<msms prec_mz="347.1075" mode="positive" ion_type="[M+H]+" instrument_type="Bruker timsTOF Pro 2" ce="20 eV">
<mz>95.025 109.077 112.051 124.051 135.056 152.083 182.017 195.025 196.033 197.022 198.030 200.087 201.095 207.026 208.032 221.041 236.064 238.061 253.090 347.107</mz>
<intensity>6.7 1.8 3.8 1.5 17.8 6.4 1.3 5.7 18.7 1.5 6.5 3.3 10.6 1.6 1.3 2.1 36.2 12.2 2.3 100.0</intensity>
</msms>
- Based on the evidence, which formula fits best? C17H16ClFN4O
- Output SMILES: O=C(NCCc1c[nH]c2c(F)cc(Cl)cc12)c1ccnn1C1CC1
